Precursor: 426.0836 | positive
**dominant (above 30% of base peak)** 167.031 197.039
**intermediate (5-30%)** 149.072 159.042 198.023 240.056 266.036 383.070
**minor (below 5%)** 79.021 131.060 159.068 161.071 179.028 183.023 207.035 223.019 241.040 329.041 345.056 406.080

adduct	[M+H]+
neutral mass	425.0769
candidate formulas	C21H17FN3O2PS (0.0 ppm), C17H14F3N5O3S (-1.5 ppm), C16H18F3NO7S (+1.7 ppm), C14H16Cl2F3N7O (+4.2 ppm); 129 CHNOPSFCl formulas within 5 ppm
formula	C17H14F3N5O3S
rdbe	12
groups	amide; sulfonamide; benzene ring; trifluoromethyl
smiles	S(=O)(=O)(NC(=O)Cc1ccc(C(F)(F)F)cc1)c1cccc(-c2nnnn2C)c1
instrument	Orbitrap ID-X
collision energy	NCE 30%
